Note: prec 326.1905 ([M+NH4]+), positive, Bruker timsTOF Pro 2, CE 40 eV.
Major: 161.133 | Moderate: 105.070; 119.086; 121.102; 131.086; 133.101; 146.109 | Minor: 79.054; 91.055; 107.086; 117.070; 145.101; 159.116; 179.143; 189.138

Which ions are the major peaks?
161.133 C12H17+, 146.109 C11H14+, 105.070 C8H9+
Assignment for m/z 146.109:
C11H14+
What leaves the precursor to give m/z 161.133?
C4H11N3O2S
Formula:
C16H24N2O2S
Note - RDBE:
6
Proposed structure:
Cc1cc(C(C)(C)C)cc(C)c1S(=O)(=O)NC(C)CC#N
